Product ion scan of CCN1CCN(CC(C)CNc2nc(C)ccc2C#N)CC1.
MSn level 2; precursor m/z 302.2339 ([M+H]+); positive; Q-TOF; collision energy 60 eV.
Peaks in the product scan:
173.095 3
146.072 100
134.072 8
119.061 35
117.046 38
112.100 2
98.084 3
97.077 4
92.050 22
90.034 22
84.082 9
